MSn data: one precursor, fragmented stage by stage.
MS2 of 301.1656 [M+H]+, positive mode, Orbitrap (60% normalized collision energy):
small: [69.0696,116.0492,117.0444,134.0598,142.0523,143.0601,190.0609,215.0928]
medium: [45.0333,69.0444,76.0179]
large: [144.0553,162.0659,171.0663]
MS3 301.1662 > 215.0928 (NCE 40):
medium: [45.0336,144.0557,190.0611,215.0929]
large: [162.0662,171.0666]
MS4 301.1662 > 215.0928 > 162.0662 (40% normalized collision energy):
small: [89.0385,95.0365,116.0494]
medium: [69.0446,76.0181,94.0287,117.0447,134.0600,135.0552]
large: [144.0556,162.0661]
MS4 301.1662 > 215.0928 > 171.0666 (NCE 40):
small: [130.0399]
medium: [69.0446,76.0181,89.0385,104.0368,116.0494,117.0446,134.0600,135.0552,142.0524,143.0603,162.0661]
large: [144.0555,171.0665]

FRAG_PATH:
C16H21N4O2+ -(C5H10O)-> C11H11N4O+ -(C3H3N)-> C8H8N3O+
C16H21N4O2+ -(C5H10O)-> C11H11N4O+ -(C2H4O)-> C9H7N4+
Give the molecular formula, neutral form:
C16H20N4O2
What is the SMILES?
CCC1(C)COCCN1C(=O)c1cc(-n2cccn2)ccn1
